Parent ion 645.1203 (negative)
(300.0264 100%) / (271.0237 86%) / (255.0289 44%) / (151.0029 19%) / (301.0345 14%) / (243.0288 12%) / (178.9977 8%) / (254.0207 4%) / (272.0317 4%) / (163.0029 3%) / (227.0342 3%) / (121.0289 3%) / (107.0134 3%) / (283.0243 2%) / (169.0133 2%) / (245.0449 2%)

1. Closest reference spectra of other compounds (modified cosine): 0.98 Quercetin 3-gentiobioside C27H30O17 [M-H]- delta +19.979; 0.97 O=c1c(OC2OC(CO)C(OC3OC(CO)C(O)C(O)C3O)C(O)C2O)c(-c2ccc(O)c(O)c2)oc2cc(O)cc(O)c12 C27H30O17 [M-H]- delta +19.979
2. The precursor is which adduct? [M+Cl]-
3. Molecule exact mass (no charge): 610.1534
4. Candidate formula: C27H30O16
5. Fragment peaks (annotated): 301.0345 C15H9O7-, 272.0317 C14H8O6-, 255.0289 C14H7O5-, 163.0029 C8H3O4-, 151.0029 C7H3O4-
6. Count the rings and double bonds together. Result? 13
7. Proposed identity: RUTIN
8. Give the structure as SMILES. CC1OC(OCC2OC(Oc3c(-c4ccc(O)c(O)c4)oc4cc(O)cc(O)c4c3=O)C(O)C(O)C2O)C(O)C(O)C1O
9. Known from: Hypericum perforatum, Styphnolobium japonicum, Vitis vinifera, Ginkgo biloba, among others
10. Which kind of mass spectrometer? Orbitrap ID-X
11. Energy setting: 60% (normalized)
